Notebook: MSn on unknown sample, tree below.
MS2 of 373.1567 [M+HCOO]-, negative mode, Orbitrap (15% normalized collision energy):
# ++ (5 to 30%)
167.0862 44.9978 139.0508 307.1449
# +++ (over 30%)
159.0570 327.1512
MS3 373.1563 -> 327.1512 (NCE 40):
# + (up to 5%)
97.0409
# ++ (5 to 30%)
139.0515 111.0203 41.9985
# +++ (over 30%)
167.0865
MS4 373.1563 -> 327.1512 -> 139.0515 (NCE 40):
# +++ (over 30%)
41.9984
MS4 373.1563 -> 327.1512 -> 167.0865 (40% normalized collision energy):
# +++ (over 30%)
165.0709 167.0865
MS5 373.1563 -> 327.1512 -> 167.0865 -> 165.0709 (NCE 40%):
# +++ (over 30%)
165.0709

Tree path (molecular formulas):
C20H22FN2O4- -(CH2O2)-> C19H20FN2O2- -(C13H13F)-> C6H7N2O2-
C20H22FN2O4- -(CH2O2)-> C19H20FN2O2- -(C6H9FN2O2)-> C13H11- -(H2)-> C13H9-
Formula	C19H21FN2O2
Smiles	CC(NC(=O)C(c1ccccc1)c1ccccc1)C(=O)NCCF
